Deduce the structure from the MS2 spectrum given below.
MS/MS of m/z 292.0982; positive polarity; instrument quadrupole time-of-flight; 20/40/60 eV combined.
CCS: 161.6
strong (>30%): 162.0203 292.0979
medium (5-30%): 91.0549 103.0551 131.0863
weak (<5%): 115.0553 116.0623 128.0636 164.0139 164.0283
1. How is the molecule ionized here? [M+Na]+
2. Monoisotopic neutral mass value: 269.1086
3. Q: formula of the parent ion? C13H19NNaO3S+
4. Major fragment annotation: 162.0203 C3H9NNaO3S+; 131.0863 C10H11+; 103.0551 C8H7+; 91.0549 C7H7+
5. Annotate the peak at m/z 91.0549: C7H7+
6. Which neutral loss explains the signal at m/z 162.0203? C10H10
7. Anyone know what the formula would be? C13H19NO3S
8. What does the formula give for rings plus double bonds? 5
9. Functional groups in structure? methoxy; sulfonamide; benzene ring
10. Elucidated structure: COCCS(=O)(=O)NC1(c2ccccc2)CCC1
